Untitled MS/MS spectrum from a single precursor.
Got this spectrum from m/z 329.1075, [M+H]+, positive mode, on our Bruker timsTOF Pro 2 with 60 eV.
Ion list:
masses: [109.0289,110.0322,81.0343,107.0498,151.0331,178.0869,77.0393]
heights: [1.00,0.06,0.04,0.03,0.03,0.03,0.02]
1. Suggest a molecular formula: C16H16N4O2S
2. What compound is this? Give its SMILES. Cc1ccoc1C(=O)N1CCN(c2nc3cccnc3s2)CC1
3. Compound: 1-(3-methylfuran-2-carbonyl)-4-{[1,3]thiazolo[5,4-b]pyridin-2-yl}piperazine
